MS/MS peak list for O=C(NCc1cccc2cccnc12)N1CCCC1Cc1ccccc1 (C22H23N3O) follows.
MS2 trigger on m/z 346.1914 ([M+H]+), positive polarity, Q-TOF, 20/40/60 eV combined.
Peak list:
- pic 91.0548 / 0.09
- pic 115.0546 / 0.04
- pic 117.0705 / 0.03
- pic 141.0578 / 0.03
- pic 142.0660 / 1.00
- pic 162.1285 / 0.36
- pic 170.0971 / 0.02
- pic 185.0715 / 0.47
- pic 188.1074 / 0.06
- pic 346.1916 / 0.09
